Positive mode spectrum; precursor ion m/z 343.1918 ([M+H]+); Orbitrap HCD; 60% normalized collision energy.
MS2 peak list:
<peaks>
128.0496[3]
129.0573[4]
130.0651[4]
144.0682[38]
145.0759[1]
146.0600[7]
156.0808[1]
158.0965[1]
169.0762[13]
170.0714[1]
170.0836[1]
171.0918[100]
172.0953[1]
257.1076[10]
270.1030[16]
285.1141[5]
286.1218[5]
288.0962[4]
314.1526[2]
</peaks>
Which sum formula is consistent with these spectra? C22H22N4. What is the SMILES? CCn1c(=NN=c2ccc3ccccc3n2CC)ccc2ccccc21.
